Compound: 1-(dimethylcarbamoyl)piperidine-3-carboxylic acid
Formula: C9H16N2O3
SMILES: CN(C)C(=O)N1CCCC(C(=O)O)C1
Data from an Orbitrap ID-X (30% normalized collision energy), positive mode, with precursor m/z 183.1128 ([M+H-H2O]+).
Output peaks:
58.0648:69[C3H8N+] 67.0539:39[C5H7+] 72.0440:999[C3H6NO+] 101.0706:24[C4H9N2O+] 110.0598:154[C6H8NO+] 127.0499:34[C5H7N2O2+] 155.1176:105[C8H15N2O+] 183.1128:132[C9H15N2O2+]
